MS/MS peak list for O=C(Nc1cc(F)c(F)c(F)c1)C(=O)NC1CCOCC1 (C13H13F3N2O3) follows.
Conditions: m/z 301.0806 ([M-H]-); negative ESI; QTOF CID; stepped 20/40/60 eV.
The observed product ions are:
mz: 86.004 intensity: 8; mz: 106.010 intensity: 12 id: C6HFN-; mz: 146.022 intensity: 100 id: C6H3F3N-;
mz: 301.081 intensity: 30 id: C13H12F3N2O3-
Collision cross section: 168.2
